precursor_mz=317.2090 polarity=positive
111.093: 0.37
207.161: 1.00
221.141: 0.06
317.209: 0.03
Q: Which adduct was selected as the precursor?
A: [M+H]+
Q: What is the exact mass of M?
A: 316.2012
Q: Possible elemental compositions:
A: C8H26ClFN10 (+0.9 ppm), C18H27F3O (+1.0 ppm), C16H24N6O (+1.8 ppm), C14H29N4O2P (-3.4 ppm), C13H28N6OS (-8.9 ppm); 16 CHNOPSFCl formulas within 10 ppm
Q: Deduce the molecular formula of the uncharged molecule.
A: C16H24N6O
Q: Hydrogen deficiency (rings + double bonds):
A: 8
Q: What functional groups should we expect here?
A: tertiary amine, piperazine, pyrazole
Q: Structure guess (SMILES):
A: c1(C2CN(CCc3ccnn3C)CCN2C)nc(C2CC2)no1
Q: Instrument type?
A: Bruker timsTOF Pro 2
Q: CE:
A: 20 eV
Q: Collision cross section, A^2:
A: 170.9
